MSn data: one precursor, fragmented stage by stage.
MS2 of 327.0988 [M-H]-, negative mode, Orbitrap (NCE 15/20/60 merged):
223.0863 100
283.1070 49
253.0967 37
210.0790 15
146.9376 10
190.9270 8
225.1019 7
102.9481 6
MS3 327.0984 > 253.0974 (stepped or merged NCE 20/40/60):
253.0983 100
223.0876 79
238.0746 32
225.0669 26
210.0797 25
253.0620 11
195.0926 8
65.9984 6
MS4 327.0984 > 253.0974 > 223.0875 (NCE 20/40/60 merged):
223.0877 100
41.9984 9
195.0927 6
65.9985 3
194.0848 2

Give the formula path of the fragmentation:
C17H15N2O5- -(C2H2O3)-> C15H13N2O2- -(CH2O)-> C14H11N2O-
{"formula": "C17H16N2O5", "class": "Naphthyridines", "smiles": "OC(=O)c1c(C)nc(C)c2c(O)nc3cc(OC)c(OC)cc3c12"}
